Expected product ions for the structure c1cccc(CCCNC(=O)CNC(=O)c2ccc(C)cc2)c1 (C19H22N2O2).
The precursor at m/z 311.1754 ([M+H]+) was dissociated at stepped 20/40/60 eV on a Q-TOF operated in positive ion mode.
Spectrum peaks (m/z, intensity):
176.0713 (168); 148.0765 (70); 136.1131 (520); 119.0503 (999); 91.0554 (671)
